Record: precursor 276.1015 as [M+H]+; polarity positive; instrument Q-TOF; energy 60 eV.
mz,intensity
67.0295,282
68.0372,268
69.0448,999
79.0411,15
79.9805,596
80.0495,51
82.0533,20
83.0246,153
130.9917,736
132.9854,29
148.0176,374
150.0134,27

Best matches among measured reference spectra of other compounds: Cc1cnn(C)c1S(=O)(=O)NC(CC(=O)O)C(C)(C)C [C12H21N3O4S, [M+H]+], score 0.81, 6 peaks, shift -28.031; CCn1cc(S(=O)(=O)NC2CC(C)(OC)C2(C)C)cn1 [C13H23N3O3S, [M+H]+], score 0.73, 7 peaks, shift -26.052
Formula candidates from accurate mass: C10H14F5NO2 (-0.9 ppm), C10H17N3O4S (+0.9 ppm), C7H15F2N3O6 (+4.8 ppm), C7H16ClF2N5O2 (-6.7 ppm), C8H16F3N3O2S (+9.8 ppm); 35 CHNOPSFCl formulas within 10 ppm
Formula: C10H17N3O4S
Product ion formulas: 130.9917 C3H3N2O2S+; 79.9805 H2NO2S+; 69.0448 C3H5N2+
Q: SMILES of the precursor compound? CC(C)n1cc(S(=O)(=O)NC(C)(C)C(=O)O)cn1
